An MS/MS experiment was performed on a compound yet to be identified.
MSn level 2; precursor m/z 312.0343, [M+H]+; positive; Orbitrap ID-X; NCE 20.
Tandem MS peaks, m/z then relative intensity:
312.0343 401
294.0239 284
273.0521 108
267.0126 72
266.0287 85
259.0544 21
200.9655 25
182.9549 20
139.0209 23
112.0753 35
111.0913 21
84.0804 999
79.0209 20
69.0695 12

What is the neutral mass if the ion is [M+H]+? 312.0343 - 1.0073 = 311.0270 Da.
Allowing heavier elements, C12H14BrN3O2 fits at +0.3 ppm (RDBE 7).
The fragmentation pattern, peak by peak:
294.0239 C12H13BrN3O+, loss of water (H2O)
267.0126 C11H12BrN2O+, loss of formamide (or NH3 + CO) (CH3NO)
266.0287 C11H13BrN3+, loss of CH2O2
112.0753 C6H10NO+, loss of C6H5BrN2O
84.0804 C5H10N+, loss of C7H5BrN2O2
Solution: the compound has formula C12H14BrN3O2 and SMILES O=C(NC1CCCCNC1=O)c1ccc(Br)cn1.
